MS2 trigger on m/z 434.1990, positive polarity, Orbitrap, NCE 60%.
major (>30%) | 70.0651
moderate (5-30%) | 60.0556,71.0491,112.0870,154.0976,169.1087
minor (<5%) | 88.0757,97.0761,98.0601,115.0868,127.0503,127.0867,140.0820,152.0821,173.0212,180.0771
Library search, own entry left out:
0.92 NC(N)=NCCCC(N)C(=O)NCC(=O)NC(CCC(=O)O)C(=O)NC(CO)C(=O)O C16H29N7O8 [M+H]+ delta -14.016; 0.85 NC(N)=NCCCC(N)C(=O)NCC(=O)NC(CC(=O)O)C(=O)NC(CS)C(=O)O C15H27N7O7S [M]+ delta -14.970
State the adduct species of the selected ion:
[M+H]+
Monoisotopic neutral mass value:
433.1921
What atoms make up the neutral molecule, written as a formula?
C15H27N7O8
Assign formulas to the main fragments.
169.1087 C7H13N4O+; 112.0870 C5H10N3+; 70.0651 C4H8N+
Index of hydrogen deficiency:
6
What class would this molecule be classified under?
Carboxylic acids and derivatives / Amino acids, peptides, and analogues
Write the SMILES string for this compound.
O=C(NCC(=O)NC(CC(=O)O)C(=O)NC(CO)C(=O)O)C(N)CCCN=C(N)N
Which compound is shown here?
Arg-gly-asp-ser
